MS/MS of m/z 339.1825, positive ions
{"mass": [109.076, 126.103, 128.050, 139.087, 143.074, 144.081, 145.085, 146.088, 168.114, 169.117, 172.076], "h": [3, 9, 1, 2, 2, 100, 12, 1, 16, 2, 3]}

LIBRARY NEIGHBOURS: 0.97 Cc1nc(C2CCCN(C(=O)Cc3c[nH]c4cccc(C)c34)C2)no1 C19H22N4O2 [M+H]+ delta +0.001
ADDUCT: [M+H]+
NEUTRAL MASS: 338.1743
FORMULA: C19H22N4O2
FRAGMENTS: 168.114 C8H14N3O+; 144.081 C10H10N+; 126.103 C6H12N3+
SMILES: Cc1nc(C2CCCN(C(=O)Cc3cn(C)c4ccccc34)C2)no1
NAME: 1-[3-(5-methyl-1,2,4-oxadiazol-3-yl)piperidin-1-yl]-2-(1-methyl-1H-indol-3-yl)ethan-1-one
INSTRUMENT: Bruker timsTOF Pro 2
COLLISION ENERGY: 40 eV
CCS: 181.2
